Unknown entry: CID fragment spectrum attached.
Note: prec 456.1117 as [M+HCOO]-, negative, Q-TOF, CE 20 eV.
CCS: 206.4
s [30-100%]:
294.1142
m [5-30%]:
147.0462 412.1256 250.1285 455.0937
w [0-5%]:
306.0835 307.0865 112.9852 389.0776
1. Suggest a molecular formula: C22H21NO5S
2. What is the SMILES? C1CC(N(Cc2ccc(C)cc2)C(=O)c2cc3ccccc3oc2=O)CS1(=O)=O
3. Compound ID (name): N-(1,1-dioxo-1lambda6-thiolan-3-yl)-N-[(4-methylphenyl)methyl]-2-oxo-2H-chromene-3-carboxamide
